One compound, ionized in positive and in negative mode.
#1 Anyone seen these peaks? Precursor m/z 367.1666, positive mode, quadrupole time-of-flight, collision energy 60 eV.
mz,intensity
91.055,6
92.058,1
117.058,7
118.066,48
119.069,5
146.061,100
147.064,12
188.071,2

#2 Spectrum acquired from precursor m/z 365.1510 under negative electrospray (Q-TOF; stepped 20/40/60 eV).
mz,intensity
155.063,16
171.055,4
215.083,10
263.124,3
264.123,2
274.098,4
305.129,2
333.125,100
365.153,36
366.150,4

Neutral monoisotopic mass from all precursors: 366.1593 from 367.1666 as [M+H]+, 366.1583 from 365.1510 as [M-H]-.
{"formula": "C21H22N2O4", "fragments": "from the [M+H]+ precursor, 146.061 C9H8NO+; 118.066 C8H8N+; 117.058 C8H7N+; 91.055 C7H7+", "smiles": "COC(=O)C(Cc1ccccc1)NC(=O)c1ccc2c(c1)CCN2C(C)=O"}
